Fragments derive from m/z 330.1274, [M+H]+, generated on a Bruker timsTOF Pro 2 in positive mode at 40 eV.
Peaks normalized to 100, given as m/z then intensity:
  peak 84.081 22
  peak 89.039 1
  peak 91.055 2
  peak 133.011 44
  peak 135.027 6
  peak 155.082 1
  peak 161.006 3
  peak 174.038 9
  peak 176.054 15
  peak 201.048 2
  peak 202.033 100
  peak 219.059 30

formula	C17H19N3O2S
smiles	Cc1nc(-c2ccccc2)c(C(=O)NC2CCCCNC2=O)s1
name	2-methyl-N-(2-oxoazepan-3-yl)-4-phenyl-1,3-thiazole-5-carboxamide
